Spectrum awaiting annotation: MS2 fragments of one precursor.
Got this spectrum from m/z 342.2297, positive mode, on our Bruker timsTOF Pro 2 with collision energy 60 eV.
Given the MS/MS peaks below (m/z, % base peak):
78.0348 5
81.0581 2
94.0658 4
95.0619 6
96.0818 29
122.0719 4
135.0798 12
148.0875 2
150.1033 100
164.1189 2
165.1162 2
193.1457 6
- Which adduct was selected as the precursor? [M+H]+
- MolecularFormula: C19H27N5O
- Compound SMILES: CCc1nc(C2CCN(CC(=O)Nc3ccc(C)cc3C)CC2)n[nH]1
